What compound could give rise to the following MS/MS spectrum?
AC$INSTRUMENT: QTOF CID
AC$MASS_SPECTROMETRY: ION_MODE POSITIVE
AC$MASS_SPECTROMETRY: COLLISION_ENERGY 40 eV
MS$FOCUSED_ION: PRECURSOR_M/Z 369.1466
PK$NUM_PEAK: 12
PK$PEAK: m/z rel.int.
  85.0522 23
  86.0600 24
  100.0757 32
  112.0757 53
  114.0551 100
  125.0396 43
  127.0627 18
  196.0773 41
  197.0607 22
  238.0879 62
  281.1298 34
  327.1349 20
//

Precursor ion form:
[M+H]+
Precursor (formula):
C17H22FN2O6+
What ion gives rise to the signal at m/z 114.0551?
C5H8NO2+
Do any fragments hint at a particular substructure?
100.0757 = methylene-morpholinium
Candidate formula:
C17H21FN2O6
RDBE:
8
Suggested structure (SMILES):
CC(=O)N(CC(=O)O)CC1CN(C(=O)COc2ccccc2F)CCO1
Name:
2-[N-({4-[2-(2-fluorophenoxy)acetyl]morpholin-2-yl}methyl)acetamido]acetic acid
